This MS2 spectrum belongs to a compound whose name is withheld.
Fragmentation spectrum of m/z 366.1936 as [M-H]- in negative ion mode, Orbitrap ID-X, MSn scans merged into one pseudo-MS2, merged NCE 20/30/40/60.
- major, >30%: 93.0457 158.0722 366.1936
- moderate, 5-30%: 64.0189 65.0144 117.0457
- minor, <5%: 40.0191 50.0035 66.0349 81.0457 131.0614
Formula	C20H25N5O2
Rdbe	11
Smiles	Cc1c(C(=O)NC2CCN(C(=O)C3CC3)CC2C)cnn1-c1ccncc1
